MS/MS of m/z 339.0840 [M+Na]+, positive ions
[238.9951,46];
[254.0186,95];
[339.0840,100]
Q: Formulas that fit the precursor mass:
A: C17H16O6 (+0.3 ppm), C11H17N4O5P (+3.6 ppm), C9H19F2N4O2PS (+4.2 ppm), C14H8N10 (+4.6 ppm); 33 CHNOPSFCl formulas within 5 ppm
Q: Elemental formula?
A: C17H16O6
Q: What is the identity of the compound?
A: Apaensin
Q: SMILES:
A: C=C(C)C(O)COc1c2ccoc2c(OC)c2oc(=O)ccc12
Q: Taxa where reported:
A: Angelica dahurica
Q: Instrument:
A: Orbitrap ID-X
Q: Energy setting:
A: NCE 30
